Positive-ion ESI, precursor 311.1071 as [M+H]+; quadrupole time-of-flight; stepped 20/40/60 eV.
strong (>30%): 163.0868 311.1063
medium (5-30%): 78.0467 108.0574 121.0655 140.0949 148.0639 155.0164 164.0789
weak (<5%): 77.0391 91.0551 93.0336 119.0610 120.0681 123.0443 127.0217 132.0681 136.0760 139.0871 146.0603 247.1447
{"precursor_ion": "C14H19N2O4S+", "fragments": "155.0164 C7H7O2S+; 140.0949 C7H12N2O+; 139.0871 C7H11N2O+; 108.0574 C7H8O+; 78.0467 C6H6+", "formula": "C14H18N2O4S", "smiles": "COc1ccc(S(=O)(=O)Cc2noc(C(C)(C)C)n2)cc1", "name": "5-tert-butyl-3-[(4-methoxybenzenesulfonyl)methyl]-1,2,4-oxadiazole"}
